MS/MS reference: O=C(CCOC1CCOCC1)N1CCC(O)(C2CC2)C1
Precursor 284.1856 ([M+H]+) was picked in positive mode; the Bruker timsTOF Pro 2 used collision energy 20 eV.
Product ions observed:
S (above 30% of base peak) at m/z 110.0970 [C7H12N+] 182.1182 [C10H16NO2+] 194.1180 [C11H16NO2+] 212.1285 [C11H18NO3+] 266.1754 [C15H24NO3+] 284.1855 [C15H26NO4+].
M (5-30%) at m/z 164.1078 [C10H14NO+] 200.1290 [C10H18NO3+].
W (below 5%) at m/z 85.0654 [C5H9O+] 140.1076 [C8H14NO+].
